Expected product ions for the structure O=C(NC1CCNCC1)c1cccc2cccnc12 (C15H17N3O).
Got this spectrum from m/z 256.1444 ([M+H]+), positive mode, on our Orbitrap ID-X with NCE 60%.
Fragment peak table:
42.0338 = 6 = C2H4N+; 55.0542 = 33 = C4H7+; 56.0494 = 27 = C3H6N+; 58.0650 = 5 = C3H8N+; 67.0541 = 3 = C5H7+; 84.0806 = 30 = C5H10N+; 86.0963 = 6 = C5H12N+; 128.0493 = 74 = C9H6N+; 146.0599 = 51; 155.0603 = 10 = C10H7N2+; 156.0442 = 100 = C10H6NO+
